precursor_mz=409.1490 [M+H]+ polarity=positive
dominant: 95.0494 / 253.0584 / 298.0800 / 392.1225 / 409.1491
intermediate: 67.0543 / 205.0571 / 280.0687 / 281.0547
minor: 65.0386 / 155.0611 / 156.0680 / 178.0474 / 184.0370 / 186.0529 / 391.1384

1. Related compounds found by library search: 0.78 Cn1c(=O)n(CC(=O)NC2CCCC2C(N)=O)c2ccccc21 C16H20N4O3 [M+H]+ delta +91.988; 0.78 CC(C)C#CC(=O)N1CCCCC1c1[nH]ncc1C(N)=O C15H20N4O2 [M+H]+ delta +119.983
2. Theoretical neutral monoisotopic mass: 408.1409
3. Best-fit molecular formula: C19H19F3N4O3
4. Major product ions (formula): 392.1225 C19H17F3N3O3+, 298.0800 C13H11F3N3O2+, 95.0494 C6H7O+
5. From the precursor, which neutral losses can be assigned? H3N (ammonia) to 392.1225
6. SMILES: Cc1cc(=O)c(C(=O)NC2CCCC2C(N)=O)nn1-c1ccccc1C(F)(F)F
7. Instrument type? Bruker timsTOF Pro 2
8. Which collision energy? stepped 20/40/60 eV
9. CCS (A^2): 186.7
